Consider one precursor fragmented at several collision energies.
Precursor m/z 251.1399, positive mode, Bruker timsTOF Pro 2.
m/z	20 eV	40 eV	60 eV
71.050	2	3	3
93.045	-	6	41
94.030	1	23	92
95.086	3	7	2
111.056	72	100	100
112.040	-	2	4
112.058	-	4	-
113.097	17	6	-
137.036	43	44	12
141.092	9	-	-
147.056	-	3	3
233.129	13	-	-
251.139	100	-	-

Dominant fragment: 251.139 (C13H19N2O3+) at low energy, 111.056 (C5H7N2O+) at high energy.
Question: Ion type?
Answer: [M+H]+
Question: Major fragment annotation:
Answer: 233.129 C13H17N2O2+, 137.036 C6H5N2O2+, 113.097 C7H13O+, 111.056 C5H7N2O+, 94.030 C5H4NO+, 93.045 C5H5N2+
Question: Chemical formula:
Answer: C13H18N2O3
Question: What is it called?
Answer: 2-ethyl-N-(3-hydroxypyridin-2-yl)oxane-3-carboxamide
Question: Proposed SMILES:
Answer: CCC1OCCCC1C(=O)Nc1ncccc1O
